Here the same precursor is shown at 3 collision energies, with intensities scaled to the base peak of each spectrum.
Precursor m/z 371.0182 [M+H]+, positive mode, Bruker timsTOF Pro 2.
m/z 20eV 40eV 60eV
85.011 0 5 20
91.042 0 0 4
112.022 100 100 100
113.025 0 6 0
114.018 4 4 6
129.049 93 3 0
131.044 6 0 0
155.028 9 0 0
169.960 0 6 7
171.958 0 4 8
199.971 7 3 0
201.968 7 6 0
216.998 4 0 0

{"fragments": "129.049 C5H9N2S+, 112.022 C5H6NS+", "formula": "C13H15BrN4O2S", "smiles": "COc1ncc(Br)cc1CNC(=O)NC(C)c1cscn1"}
